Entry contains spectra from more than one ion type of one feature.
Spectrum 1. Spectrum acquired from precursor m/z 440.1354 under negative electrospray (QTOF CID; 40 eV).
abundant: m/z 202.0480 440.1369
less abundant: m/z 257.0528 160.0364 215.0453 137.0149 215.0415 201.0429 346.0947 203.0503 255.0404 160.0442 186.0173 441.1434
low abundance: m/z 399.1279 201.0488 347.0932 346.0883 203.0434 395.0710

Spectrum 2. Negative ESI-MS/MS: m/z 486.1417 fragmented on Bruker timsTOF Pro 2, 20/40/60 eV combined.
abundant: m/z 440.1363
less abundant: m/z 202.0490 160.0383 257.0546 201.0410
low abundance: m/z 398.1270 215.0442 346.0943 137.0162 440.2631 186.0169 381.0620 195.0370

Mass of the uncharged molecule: 441.1427 from 440.1354 as [M-H]-, 441.1435 from 486.1417 as [M+HCOO]-.
Molecular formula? C21H23ClF3N3O2
Base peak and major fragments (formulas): from the [M-H]- precursor, 202.0480 C9H7F3NO-; 186.0173 C8H3F3NO-; 160.0364 C7H5F3N-; 137.0149 C9HN2-
Structure, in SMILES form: C(C)(=O)Nc1cc(C(=O)NCC(CN(C)C)c2ccc(Cl)cc2)cc(C(F)(F)F)c1
